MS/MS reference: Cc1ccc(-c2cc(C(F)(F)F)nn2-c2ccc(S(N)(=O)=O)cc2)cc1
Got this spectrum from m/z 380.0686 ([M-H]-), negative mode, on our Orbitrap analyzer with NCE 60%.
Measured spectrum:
68.9955 999 CF3-
159.0361 195
79.9810 171 H2NO2S-
276.0938 150
225.0639 140 C11H8F3N2-
77.9653 130 NO2S-
139.0300 122
247.1112 99
61.9704 91 NOS-
179.0423 84
130.0534 68
249.0829 61
88.0002 56
256.0879 49
78.9732 46 HNO2S-
221.0956 34
